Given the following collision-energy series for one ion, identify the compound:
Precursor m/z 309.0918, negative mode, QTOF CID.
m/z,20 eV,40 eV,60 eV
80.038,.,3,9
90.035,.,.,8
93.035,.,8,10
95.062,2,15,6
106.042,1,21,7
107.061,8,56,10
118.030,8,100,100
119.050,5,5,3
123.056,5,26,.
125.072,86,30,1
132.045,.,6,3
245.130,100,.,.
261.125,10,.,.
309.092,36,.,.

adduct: [M-H]-
formula: C14H18N2O4S
smiles: n1oc2ccccc2c1CS(=O)(=O)NC1CCCOCC1
name: 1-(1,2-benzoxazol-3-yl)-N-(oxepan-4-yl)methanesulfonamide
